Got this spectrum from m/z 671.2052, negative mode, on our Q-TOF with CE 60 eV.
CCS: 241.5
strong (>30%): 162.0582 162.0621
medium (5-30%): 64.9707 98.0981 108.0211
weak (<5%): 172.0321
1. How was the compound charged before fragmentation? [2M-H]-
2. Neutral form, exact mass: 336.1068
3. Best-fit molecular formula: C12H18F2N4O3S
4. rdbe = 5
5. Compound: N-[1-(2,2-difluoroethyl)-1H-pyrazol-4-yl]-6-methyl-1,1-dioxo-1lambda6,4-thiazepane-4-carboxamide
6. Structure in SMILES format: CC1CN(C(=O)Nc2cnn(CC(F)F)c2)CCS(=O)(=O)C1
